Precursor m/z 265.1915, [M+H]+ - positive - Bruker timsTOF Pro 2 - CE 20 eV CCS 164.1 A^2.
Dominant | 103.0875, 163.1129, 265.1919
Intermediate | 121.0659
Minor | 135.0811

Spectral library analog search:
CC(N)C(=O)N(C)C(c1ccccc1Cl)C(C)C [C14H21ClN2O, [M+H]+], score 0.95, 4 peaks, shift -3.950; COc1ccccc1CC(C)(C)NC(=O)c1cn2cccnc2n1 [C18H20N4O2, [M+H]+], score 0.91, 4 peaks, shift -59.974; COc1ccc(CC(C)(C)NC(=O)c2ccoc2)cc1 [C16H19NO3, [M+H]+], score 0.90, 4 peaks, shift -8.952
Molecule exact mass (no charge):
264.1838
Formula:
C15H24N2O2
Canonical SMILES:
COc1cccc(CC(C)(C)NC(=O)CN(C)C)c1
